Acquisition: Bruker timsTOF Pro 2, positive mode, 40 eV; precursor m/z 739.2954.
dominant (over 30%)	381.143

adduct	[2M+Na]+
formula	C19H22N2O5
